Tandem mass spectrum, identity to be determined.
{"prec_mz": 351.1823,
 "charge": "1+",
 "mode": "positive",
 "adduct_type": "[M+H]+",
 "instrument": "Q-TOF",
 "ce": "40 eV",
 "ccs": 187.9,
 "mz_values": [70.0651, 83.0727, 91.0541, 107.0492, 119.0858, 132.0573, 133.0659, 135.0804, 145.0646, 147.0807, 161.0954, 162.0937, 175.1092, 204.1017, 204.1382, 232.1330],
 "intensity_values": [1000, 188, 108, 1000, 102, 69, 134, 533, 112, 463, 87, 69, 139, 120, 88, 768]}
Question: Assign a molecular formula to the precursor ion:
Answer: C20H23N4O2+
Question: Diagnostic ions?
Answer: 91.0541 = benzyl/tropylium, 70.0651 = pyrrolinium (proline/pyrrolidine immonium)
Question: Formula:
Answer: C20H22N4O2
Question: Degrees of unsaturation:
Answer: 12
Question: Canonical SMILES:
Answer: CCOc1ccc(C2CCCN2C(=O)Cn2nnc3ccccc32)cc1
Question: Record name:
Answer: 2-(1H-1,2,3-benzotriazol-1-yl)-1-[2-(4-ethoxyphenyl)pyrrolidin-1-yl]ethan-1-one
